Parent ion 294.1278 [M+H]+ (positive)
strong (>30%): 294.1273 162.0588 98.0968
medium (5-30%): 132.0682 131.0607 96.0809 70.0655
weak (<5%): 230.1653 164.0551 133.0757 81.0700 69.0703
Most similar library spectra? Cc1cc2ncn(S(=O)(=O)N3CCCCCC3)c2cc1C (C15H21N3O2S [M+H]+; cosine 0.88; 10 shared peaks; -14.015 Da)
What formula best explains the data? C14H19N3O2S
Give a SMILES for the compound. Cc1nc2ccccc2n1S(=O)(=O)N1CCCCCC1
Which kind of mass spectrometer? Bruker timsTOF Pro 2
Energy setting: 20/40/60 eV combined
CCS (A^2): 162.0
